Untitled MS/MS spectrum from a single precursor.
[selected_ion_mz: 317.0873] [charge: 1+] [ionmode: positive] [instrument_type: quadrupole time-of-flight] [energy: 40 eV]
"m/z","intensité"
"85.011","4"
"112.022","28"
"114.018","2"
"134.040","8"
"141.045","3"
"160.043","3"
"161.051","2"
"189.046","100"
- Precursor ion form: [M+H]+
- Calculate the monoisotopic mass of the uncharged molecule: 316.0794
- formula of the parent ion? C15H14FN4OS+
- Annotate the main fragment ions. 189.046 C10H6FN2O+; 112.022 C5H6NS+
- Which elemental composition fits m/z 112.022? C5H6NS+
- Determine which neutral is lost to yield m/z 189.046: C5H8N2S
- Elemental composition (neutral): C15H13FN4OS
- What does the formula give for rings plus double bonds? 11
- Which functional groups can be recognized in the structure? amide, benzene ring, pyrazole, thiazole, aryl fluoride
- Predicted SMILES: O=C(NCCc1cscn1)c1ccn(-c2ccccc2F)n1
- Title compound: 1-(2-fluorophenyl)-N-[2-(1,3-thiazol-4-yl)ethyl]-1H-pyrazole-3-carboxamide
